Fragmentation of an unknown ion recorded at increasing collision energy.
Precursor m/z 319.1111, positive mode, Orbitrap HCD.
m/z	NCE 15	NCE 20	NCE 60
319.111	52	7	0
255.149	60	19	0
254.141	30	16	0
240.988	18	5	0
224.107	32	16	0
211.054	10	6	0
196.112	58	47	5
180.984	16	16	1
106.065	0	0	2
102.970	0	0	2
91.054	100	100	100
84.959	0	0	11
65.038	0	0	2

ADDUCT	[M+H]+
FORMULA	C16H18N2O3S
SMILES	CNC(=O)Cc1ccc(NS(=O)(=O)Cc2ccccc2)cc1
